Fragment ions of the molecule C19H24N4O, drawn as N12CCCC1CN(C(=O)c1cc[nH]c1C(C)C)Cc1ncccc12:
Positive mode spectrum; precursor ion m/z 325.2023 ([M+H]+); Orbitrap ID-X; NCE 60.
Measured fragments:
- over 30%: 136.076 [C8H10NO+] 108.081 [C7H10N+] 173.107 [C11H13N2+] 190.134 [C11H16N3+]
- 5 to 30%: 80.049 [C5H6N+] 161.107 [C10H13N2+] 68.049 [C4H6N+] 93.057 [C6H7N+]
